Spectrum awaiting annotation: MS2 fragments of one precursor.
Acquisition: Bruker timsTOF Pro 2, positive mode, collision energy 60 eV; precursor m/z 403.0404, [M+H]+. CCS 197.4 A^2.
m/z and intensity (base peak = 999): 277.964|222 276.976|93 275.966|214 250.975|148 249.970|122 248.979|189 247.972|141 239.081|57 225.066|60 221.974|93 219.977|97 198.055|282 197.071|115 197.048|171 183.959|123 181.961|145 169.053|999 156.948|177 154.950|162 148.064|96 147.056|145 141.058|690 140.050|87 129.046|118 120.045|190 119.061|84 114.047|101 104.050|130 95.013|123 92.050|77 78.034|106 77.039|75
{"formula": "C17H15BrN4O3", "groups": "amide, benzene ring, pyridine, aryl bromide", "smiles": "Cc1noc(C(C)NC(=O)c2ccc(Oc3ccc(Br)cc3)nc2)n1"}
